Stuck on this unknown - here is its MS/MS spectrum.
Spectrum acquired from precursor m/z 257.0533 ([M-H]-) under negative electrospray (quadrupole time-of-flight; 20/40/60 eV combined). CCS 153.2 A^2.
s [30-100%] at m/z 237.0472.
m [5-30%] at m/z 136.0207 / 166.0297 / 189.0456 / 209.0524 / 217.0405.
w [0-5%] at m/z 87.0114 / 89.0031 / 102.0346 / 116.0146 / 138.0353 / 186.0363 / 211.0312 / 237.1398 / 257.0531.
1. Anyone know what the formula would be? C14H8F2N2O
2. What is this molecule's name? 3-cyano-N-(2,4-difluorophenyl)benzamide
3. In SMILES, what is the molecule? N#Cc1cccc(C(=O)Nc2ccc(F)cc2F)c1
